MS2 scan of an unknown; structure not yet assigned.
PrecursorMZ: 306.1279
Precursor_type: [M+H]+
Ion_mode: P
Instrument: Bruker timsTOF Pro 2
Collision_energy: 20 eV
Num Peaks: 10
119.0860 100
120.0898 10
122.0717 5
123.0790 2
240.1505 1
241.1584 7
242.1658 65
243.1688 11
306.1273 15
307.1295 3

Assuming [M+H]+, subtracting the adduct gives 306.1279 - 1.0073 = 305.1206 Da for the neutral.
Formula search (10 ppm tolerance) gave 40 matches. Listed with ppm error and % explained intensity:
C12H20FN3O3S -1.0 ppm, 93%
C15H19N3O2S +2.7 ppm, 93%
C13H24NO3PS -2.7 ppm, 88%
C14H24ClNO2S -3.3 ppm, 88%
Coverage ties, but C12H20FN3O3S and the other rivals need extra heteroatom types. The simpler C15H19N3O2S is right (+2.7 ppm; RDBE 8).
Peak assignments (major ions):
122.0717 C6H8N3+, loss of C9H12O2S
119.0860 C9H11+, loss of C6H9N3O2S
Top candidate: 3-cyclopropyl-5-{[(3,5-dimethylphenyl)methanesulfonyl]methyl}-1H-1,2,4-triazole, C15H19N3O2S, SMILES Cc1cc(C)cc(CS(=O)(=O)Cc2nc(C3CC3)n[nH]2)c1
